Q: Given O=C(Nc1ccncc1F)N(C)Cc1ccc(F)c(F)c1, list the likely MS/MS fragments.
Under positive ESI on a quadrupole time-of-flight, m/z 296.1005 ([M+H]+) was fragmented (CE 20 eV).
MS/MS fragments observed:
114.036 0.047; 127.036 0.254; 139.031 1.000; 158.078 0.257; 239.079 0.060; 296.101 0.318
CCS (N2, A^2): 165.8
